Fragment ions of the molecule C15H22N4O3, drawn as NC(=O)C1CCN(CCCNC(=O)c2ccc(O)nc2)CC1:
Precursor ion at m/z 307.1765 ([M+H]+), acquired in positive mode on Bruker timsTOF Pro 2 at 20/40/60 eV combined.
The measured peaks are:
94.030 (9, C5H4NO+), 122.024 (100, C6H4NO2+), 141.103 (2, C7H13N2O+), 151.051 (3, C7H7N2O2+), 170.118 (2), 179.082 (57, C9H11N2O2+), 290.151 (8, C15H20N3O3+), 307.177 (88, C15H23N4O3+)
CCS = 175.4
